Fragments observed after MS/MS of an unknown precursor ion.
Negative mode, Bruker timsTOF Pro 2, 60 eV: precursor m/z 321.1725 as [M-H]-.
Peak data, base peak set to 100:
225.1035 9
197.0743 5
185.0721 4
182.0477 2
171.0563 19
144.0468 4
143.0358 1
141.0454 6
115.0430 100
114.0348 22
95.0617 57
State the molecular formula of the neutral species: C19H22N4O
What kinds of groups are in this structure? amide; benzene ring; indole; piperidine; pyrazole
Resolved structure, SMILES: Cc1cc(C)n(C2CCCN(C(=O)c3ccc4cc[nH]c4c3)C2)n1
